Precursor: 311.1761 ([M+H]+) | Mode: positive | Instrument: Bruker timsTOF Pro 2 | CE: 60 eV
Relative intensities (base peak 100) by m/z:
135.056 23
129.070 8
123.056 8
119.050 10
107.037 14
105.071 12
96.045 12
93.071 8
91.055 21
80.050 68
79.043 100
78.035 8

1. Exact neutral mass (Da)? 310.1681
2. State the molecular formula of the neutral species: C19H22N2O2
3. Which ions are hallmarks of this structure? 91.055 = benzyl/tropylium
4. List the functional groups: amide; benzene ring; pyridine
5. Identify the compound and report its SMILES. c1cc(C)ccc1C1OCCCC1CNC(=O)c1ccncc1
